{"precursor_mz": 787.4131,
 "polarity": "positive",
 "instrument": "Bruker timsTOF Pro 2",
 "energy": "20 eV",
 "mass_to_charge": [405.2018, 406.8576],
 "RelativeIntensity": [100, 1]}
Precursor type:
[2M+Na]+
MolecularFormula:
C20H26N6O2
Deduce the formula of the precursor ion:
C40H52N12NaO4+
From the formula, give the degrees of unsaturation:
11
